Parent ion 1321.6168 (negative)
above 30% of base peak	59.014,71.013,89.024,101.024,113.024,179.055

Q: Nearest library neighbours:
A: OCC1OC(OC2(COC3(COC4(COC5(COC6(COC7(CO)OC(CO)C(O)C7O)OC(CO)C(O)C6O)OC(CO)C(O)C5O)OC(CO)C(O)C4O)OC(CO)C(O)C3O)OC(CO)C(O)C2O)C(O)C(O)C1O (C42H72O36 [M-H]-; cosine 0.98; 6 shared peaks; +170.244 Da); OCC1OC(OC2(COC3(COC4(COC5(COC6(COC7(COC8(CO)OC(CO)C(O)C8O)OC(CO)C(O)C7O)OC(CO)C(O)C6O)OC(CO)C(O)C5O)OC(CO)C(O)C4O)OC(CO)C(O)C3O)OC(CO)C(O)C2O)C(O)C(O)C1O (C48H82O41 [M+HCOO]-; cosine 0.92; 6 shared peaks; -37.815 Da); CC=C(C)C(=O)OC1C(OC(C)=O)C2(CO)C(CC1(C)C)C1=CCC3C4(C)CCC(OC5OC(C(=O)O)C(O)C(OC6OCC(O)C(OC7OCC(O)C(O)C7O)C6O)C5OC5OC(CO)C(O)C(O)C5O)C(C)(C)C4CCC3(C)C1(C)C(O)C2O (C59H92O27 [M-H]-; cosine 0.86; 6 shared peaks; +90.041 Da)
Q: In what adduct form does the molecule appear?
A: [M+Cl]-
Q: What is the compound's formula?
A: C60H102O29
Q: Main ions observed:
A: 179.055 C6H11O6-, 113.024 C5H5O3-, 101.024 C4H5O3-, 71.013 C3H3O2-, 59.014 C2H3O2-
Q: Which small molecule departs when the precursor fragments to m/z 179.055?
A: C54H91ClO23
Q: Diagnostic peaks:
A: 113.024 = hexuronic-acid or hexose ring fragment; 59.014 = acetate or sugar cross-ring ion
Q: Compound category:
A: Steroids and steroid derivatives / Steroidal glycosides
Q: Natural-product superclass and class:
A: Terpenoids > Triterpenoids
Q: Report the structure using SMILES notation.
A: CC(CCC(OC1OC(COC2OC(CO)C(O)C(O)C2O)C(O)C(O)C1OC1OC(CO)C(O)C(O)C1O)C(C)(C)O)C1CCC2(C)C3CC=C4C(CCC(OC5OC(COC6OC(CO)C(O)C(O)C6O)C(O)C(O)C5O)C4(C)C)C3(C)C(O)CC12C
Q: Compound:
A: Mogroside V
Q: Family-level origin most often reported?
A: Cucurbitaceae
Q: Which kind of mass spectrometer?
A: Orbitrap ID-X, MSn scans merged into one pseudo-MS2
Q: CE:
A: NCE 20/30/40/60 merged
